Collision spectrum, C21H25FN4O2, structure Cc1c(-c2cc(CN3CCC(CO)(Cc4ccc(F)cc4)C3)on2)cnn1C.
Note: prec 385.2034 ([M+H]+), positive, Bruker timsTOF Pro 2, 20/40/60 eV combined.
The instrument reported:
m/z 109.0457 I 270 = C7H6F+
m/z 113.0842 I 30
m/z 135.0614 I 63 = C9H8F+
m/z 146.0536 I 129 = C10H7F+
m/z 149.0769 I 55 = C10H10F+
m/z 161.0771 I 134 = C11H10F+
m/z 176.0827 I 146
m/z 177.0744 I 95
m/z 178.1009 I 32
m/z 222.1298 I 921 = C13H17FNO+
m/z 248.1090 I 104
m/z 385.2043 I 999 = C21H26FN4O2+
Ion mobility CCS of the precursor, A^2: 197.8
